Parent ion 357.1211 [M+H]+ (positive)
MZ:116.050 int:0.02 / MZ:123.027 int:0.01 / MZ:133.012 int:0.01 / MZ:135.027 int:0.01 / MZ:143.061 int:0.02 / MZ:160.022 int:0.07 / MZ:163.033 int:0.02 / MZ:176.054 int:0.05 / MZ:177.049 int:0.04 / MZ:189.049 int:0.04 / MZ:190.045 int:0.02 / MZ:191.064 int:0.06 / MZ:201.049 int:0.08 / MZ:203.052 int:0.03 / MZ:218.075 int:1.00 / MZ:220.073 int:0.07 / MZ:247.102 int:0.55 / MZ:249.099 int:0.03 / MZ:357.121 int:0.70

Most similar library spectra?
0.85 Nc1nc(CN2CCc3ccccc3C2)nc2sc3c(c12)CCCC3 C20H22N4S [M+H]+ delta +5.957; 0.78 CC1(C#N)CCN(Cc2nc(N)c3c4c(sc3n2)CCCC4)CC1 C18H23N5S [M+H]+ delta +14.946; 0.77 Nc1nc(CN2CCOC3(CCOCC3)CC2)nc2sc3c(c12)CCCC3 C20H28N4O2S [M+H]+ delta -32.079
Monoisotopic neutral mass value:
356.1129
Anyone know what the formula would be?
C18H20N4S2
Report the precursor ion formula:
C18H21N4S2+
Key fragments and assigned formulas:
247.102 C12H15N4S+, 218.075 C11H12N3S+, 201.049 C11H9N2S+, 191.064 C10H11N2S+, 189.049 C10H9N2S+
Give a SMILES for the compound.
Nc1nc(CN2CCc3sccc3C2)nc2sc3c(c12)CCCC3
MS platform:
Bruker timsTOF Pro 2
CE:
20/40/60 eV combined
Collision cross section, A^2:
187.5
